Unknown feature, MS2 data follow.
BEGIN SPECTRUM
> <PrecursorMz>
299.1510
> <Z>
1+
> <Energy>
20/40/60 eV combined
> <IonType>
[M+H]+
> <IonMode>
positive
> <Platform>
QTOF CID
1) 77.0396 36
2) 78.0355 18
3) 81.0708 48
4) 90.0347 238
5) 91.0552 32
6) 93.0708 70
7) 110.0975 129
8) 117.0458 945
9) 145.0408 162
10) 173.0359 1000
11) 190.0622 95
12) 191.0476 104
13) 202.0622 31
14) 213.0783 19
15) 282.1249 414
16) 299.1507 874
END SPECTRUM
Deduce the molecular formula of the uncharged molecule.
C16H18N4O2
Functional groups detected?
amide; primary amine; pyridine; pyrrolidine
Can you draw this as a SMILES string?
NC1CN(C(=O)c2coc(-c3cccnc3)n2)CC12CCC2
What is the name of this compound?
6-[2-(pyridin-3-yl)-1,3-oxazole-4-carbonyl]-6-azaspiro[3.4]octan-8-amine
